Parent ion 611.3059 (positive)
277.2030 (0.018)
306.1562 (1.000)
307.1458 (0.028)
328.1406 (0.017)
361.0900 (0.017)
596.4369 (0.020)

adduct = [2M+H]+
formula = C14H19N5O3
instrument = Bruker timsTOF Pro 2
collision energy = 20 eV
ccs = 237.5
